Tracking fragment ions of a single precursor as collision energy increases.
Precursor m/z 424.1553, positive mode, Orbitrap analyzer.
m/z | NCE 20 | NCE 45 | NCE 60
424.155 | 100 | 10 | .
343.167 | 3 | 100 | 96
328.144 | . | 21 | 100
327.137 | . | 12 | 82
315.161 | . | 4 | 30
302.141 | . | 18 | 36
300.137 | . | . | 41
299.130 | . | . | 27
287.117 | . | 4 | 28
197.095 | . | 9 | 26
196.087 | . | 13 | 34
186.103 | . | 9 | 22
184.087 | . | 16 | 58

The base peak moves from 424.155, C20H22N7O2S+, at the lowest energy to 328.144, C19H16N6+, at the highest.
1. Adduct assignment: [M+H]+
2. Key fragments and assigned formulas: 343.167 C20H19N6+; 328.144 C19H16N6+; 327.137 C19H15N6+; 196.087 C12H10N3+; 186.103 C11H12N3+; 184.087 C11H10N3+
3. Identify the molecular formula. C20H21N7O2S
4. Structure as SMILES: Cc1ccc(Nc2nccc(N(C)c3ccc4c(C)[nH]nc4c3)n2)cc1S(N)(=O)=O
5. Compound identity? VEGFR-2-IN-6
